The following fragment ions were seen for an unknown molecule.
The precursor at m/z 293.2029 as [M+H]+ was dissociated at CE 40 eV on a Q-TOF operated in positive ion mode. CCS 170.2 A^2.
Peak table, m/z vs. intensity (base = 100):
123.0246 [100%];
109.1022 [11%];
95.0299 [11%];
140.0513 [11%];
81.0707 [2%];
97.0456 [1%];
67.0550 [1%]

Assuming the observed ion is [M+H]+, M is 293.2029 - 1.0073 = 292.1956 Da.
A 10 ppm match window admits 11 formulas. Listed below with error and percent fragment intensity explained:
C17H25FN2O +1.8 ppm, 100%
C14H26F2N2O2 -2.1 ppm, 27%
C20H24N2 +5.7 ppm, 91%
C17H28N2S -5.8 ppm, 18%
Only C17H25FN2O explains m/z 95.0299, assigning it to C6H4F+; C20H24N2 does not.
Final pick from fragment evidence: C17H25FN2O, at +1.8 ppm, RDBE 6.
Observed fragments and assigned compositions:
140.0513 C7H7FNO+, loss of C10H19N
123.0246 C7H4FO+, loss of C10H22N2
109.1022 C8H13+, loss of C9H13FN2O
95.0299 C6H4F+, loss of C11H22N2O
Match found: C17H25FN2O / CN(C)C1(CNC(=O)c2ccc(F)cc2)CCCCCC1
